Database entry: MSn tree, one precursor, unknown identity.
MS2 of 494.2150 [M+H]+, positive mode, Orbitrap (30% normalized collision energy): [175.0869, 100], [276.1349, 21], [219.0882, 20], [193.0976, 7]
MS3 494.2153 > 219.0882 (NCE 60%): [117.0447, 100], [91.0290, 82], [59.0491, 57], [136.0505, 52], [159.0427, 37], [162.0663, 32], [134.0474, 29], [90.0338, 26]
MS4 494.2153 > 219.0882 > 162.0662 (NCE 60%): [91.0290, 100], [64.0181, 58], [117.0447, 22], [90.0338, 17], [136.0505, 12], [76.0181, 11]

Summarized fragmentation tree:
C24H28N7O5+ -(C14H17N3O3)-> C10H11N4O2+ -(C2H3NO)-> C8H8N3O+
- Neutral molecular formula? C24H27N7O5
- Molecular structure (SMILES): COCCNc1cc(NC(=O)N2CCCc3cc(CN4CCOCC4=O)c(C=O)nc32)ncc1C#N
- Compound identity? FGFR4-IN-1
